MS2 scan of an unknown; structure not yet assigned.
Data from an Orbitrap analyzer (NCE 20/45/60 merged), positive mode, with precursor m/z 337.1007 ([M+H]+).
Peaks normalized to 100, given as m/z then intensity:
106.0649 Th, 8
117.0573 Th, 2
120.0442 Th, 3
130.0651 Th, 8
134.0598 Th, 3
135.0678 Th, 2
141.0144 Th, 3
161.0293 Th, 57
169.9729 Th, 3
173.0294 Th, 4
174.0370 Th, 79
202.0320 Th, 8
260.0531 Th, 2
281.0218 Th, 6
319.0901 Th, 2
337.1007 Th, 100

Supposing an [M+H]+ ion, M works out to 337.1007 - 1.0073 = 336.0934 Da.
Formula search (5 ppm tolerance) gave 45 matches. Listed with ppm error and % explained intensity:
C13H15F3N2O5 +0.3 ppm, 95%
C19H16N2O2S +0.5 ppm, 94%
C9H14F2N8O2S +1.7 ppm, 95%
Tied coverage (C19H16N2O2S / C13H15F3N2O5). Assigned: C19H16N2O2S | +0.5 ppm | RDBE 13
Explaining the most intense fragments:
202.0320 C11H8NOS+, loss of C8H9NO
174.0370 C10H8NS+, loss of C9H9NO2
173.0294 C10H7NS+, loss of C9H10NO2
161.0293 C9H7NS+, loss of C10H10NO2
134.0598 C8H8NO+, loss of C11H9NOS
130.0651 C9H8N+, loss of C10H9NO2S
106.0649 C7H8N+, loss of C12H9NO2S
Answer: N-{4-[2-(8-quinolinylsulfanyl)acetyl]phenyl}acetamide; C19H16N2O2S; CC(=O)Nc1ccc(C(=O)CSc2cccc3cccnc23)cc1
